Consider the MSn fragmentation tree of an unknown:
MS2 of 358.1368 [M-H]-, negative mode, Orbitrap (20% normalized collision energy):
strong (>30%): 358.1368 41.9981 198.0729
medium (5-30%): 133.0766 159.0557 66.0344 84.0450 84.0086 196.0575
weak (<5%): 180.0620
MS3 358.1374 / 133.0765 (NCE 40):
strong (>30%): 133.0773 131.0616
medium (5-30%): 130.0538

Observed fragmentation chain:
C19H18F2N3O2-, minus C11H9F2NO2 gives C8H9N2-
{"formula": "C19H19F2N3O2", "smiles": "O=C(Nc1ccc2c(n1)CCC2)N1CC(O)CC1c1ccc(F)c(F)c1"}
